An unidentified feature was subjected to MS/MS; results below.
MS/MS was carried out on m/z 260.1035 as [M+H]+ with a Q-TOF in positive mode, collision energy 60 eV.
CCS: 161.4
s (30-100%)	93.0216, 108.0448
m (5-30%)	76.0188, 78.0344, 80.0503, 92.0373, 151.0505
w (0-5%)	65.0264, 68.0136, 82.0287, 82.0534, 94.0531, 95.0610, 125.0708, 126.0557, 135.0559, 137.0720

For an [M+H]+ ion, the uncharged species has mass 260.1035 - 1.0073 = 259.0962 Da.
10 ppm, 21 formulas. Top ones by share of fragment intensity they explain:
C13H13N3O3 +2.1 ppm, 100%
C10H14FN3O4 -2.4 ppm, 100%
C8H14ClN7O +5.4 ppm, 100%
C7H14N7O2P +6.0 ppm, 100%
Parsimony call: C13H13N3O3 (+2.1 ppm, RDBE 9) beats C10H14FN3O4, which covers the fragments equally but needs more heteroatom kinds.
My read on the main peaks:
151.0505 C7H7N2O2+, loss of C6H7NO
135.0559 C7H7N2O+, loss of C6H7NO2
125.0708 C6H9N2O+, loss of C7H5NO2
108.0448 C6H6NO+, loss of C7H8N2O2
93.0216 C5H3NO+, loss of C8H11N2O2
92.0373 C5H4N2+, loss of C8H10NO3
80.0503 C5H6N+, loss of C8H8N2O3
78.0344 C5H4N+, loss of C8H10N2O3
76.0188 C5H2N+, loss of C8H12N2O3
Record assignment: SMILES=COc1ccnc(NC(=O)c2cc(C3CC3)no2)c1; formula=C13H13N3O3
